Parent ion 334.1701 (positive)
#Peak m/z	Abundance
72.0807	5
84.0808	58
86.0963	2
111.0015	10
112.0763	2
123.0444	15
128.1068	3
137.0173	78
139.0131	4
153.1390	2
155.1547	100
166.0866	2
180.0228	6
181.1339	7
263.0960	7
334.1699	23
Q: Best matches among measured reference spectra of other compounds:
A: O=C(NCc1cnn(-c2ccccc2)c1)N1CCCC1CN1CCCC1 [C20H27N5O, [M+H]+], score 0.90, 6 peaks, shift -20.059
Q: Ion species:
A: [M+H]+
Q: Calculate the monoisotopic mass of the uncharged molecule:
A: 333.1623
Q: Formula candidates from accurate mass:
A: C16H23N5OS (+1.5 ppm), C13H21F6N3 (-3.4 ppm), C10H25F2N5O3S (-5.4 ppm), C16H28FNOS2 (+9.6 ppm); 33 CHNOPSFCl formulas within 10 ppm
Q: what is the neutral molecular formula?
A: C16H23N5OS
Q: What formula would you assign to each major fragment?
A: 155.1547 C9H19N2+, 137.0173 C6H5N2S+, 84.0808 C5H10N+
Q: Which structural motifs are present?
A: tertiary amine; urea; pyrrolidine; imidazole; thiazole
Q: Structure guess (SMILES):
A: O=C(NCc1cn2ccsc2n1)N1CCCC1CN1CCCC1
Q: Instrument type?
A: Bruker timsTOF Pro 2
Q: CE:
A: stepped 20/40/60 eV
Q: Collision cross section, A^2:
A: 180.7
